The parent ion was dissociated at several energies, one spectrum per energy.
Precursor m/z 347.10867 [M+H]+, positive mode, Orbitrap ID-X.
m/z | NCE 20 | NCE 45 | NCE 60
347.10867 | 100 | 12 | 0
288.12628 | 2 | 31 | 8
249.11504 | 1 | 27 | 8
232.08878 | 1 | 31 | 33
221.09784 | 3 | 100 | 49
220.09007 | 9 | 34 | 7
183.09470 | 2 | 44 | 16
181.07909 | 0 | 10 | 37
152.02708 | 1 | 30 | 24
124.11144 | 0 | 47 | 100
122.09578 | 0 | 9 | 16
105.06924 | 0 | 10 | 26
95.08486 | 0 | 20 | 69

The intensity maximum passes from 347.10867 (C17H20ClN4S+) at low energy to 124.11144 (C8H14N+) at high energy.
FORMULA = C17H19ClN4S
NAME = {4-[(3-chlorophenyl)imino]-8-methyl-2-thioxo-1,3-diazaspiro[4.5]dec-1-yl}acetonitrile
SMILES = CC1CCC2(CC1)C(Nc1cccc(Cl)c1)=NC(=S)N2CC#N
